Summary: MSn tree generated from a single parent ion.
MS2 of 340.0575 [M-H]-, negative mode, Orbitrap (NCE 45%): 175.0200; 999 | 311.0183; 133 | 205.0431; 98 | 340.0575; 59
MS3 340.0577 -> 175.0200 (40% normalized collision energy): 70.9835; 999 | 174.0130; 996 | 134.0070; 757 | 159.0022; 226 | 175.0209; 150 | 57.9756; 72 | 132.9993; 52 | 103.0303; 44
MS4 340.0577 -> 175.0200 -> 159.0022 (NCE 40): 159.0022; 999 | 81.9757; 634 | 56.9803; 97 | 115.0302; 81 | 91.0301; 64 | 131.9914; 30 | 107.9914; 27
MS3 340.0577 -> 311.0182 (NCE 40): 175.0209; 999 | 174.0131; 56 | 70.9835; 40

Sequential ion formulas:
C17H14N3OS2- -(C2H5)-> C15H9N3OS2-
Molecular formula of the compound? C17H15N3OS2
Report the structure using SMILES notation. c1(SCC)ccc(C(=O)Nc2nc(-c3cccnc3)cs2)cc1
